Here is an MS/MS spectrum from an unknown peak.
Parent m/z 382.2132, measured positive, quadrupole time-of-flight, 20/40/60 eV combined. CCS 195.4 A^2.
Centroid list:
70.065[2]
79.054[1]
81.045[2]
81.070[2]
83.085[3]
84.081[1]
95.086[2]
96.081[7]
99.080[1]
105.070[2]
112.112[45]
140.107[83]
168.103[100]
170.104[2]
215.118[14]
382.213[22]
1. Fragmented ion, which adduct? [M+H]+
2. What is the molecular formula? C22H27N3O3
3. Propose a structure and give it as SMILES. Cc1cccc(Oc2ncccc2NC(=O)CN2CCCCCCC2=O)c1C
